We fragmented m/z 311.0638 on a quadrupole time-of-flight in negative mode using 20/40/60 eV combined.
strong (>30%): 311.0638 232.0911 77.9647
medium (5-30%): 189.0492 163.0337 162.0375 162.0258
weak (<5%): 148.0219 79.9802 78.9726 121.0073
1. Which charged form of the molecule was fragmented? [M-H]-
2. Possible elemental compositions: C12H16N4O2S2 (-1.3 ppm), C14H14ClF5 (+2.1 ppm), C20H9FN2O (+3.8 ppm), C7H14ClFN8OS (+8.6 ppm); 74 CHNOPSFCl formulas within 10 ppm
3. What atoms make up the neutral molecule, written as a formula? C12H16N4O2S2
4. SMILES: Cc1cccc2sc(N3CCN(S(N)(=O)=O)CC3)nc12
